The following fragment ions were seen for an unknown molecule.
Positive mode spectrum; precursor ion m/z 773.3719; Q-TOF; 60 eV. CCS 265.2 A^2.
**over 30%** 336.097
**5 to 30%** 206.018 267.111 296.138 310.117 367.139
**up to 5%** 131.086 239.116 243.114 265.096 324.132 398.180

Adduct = [2M+Na]+
Neutral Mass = 375.1907
Precursor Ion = C36H50N10NaO8+
Fragments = 310.117 C15H17N3NaO3+; 296.138 C15H19N3NaO2+; 267.111 C14H16N2NaO2+
Formula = C18H25N5O4
Rdbe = 9
Groups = amide; imide; tertiary amine; urea; benzene ring
Smiles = CNC(=O)NC(=O)CN(CC(=O)NC(=O)NC)CC1(c2ccccc2)CC1
